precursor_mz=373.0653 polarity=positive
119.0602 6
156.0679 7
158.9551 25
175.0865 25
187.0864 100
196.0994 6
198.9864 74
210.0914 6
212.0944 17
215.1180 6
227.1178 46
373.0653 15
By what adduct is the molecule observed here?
[M+H]+
Formula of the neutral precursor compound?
C17H17BrN4O
Which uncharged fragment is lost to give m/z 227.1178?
C3H3BrN2
Canonical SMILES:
c1cc(OC)cc2c(N3CC(Cn4cc(Br)cn4)C3)ccnc12
MS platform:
Orbitrap ID-X
Which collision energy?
45% (normalized)
